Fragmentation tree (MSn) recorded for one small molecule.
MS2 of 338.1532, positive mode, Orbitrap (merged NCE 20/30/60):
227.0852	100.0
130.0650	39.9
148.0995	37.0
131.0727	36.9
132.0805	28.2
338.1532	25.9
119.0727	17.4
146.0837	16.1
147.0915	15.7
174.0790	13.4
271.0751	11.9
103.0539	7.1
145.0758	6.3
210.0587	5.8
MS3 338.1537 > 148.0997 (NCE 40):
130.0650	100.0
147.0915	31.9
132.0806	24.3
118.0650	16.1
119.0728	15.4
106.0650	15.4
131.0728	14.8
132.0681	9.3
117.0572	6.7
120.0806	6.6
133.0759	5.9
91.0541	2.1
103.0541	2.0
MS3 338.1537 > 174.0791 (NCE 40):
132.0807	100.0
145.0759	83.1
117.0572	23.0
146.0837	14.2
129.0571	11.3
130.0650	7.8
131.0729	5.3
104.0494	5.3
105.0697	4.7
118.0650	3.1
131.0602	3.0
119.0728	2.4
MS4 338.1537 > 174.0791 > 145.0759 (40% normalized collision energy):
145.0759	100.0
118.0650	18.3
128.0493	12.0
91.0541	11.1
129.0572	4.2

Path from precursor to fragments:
C16H24N3O3S+ -(C7H12NO3S)-> C9H12N2+
C16H24N3O3S+ -(C6H14NO2S)-> C10H10N2O+ -(CHO)-> C9H9N2+
adduct: [M+H]+
formula: C16H23N3O3S
smiles: CS(=O)(=O)Nc1cccc2c1CCN(C(=O)NCC1CCC1)C2
